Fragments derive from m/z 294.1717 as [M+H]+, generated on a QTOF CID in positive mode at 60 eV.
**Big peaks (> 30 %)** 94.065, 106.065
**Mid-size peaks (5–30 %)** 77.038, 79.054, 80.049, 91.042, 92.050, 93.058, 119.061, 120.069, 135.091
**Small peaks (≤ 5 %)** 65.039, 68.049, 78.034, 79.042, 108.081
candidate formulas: C14H28FNS2 (-1.0 ppm), C17H19N5 (+1.3 ppm), C13H25ClFN3O (-8.9 ppm); 15 CHNOPSFCl formulas within 10 ppm
formula: C17H19N5
precursor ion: C17H20N5+
fragments: 135.091 C8H11N2+; 120.069 C7H8N2+; 106.065 C7H8N+; 94.065 C6H8N+; 92.050 C6H6N+; 91.042 C6H5N+; 80.049 C5H6N+; 77.038 C6H5+
rdbe: 11
groups: benzene ring; pyridine; pyrimidine
smiles: Cc1ccc2ncnc(NCc3cccc(N(C)C)n3)c2c1
